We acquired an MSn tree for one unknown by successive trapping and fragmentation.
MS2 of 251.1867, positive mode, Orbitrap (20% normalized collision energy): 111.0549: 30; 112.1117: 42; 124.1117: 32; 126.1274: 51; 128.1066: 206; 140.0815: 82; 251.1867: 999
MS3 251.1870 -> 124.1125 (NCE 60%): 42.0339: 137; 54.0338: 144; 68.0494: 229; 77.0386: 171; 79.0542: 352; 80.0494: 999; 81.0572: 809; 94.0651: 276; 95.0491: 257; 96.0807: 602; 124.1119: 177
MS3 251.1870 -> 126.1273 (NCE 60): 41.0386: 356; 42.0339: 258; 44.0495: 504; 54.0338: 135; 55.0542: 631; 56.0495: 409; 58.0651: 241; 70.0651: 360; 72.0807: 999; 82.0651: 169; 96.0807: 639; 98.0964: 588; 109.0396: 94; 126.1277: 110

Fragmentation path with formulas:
C13H23N4O+ -(C5H9N3O)-> C8H14N+
C13H23N4O+ -(C5H7N3O)-> C8H16N+
Precursor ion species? [M+H]+
Top-ranked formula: C13H22N4O
Structure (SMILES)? CCN1CCCC(CNC(=O)c2ccn(C)n2)C1
